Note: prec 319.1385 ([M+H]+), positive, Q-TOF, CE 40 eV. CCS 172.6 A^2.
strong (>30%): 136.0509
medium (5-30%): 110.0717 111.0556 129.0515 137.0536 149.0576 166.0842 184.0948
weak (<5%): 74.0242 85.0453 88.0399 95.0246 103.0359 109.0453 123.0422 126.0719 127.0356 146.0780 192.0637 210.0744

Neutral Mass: 318.1304
Formula: C13H17F3N4O2
Smiles: Cc1nccc(NC(=O)N2CCCC(O)(C(F)(F)F)CC2)n1
Name: 4-hydroxy-N-(2-methylpyrimidin-4-yl)-4-(trifluoromethyl)azepane-1-carboxamide
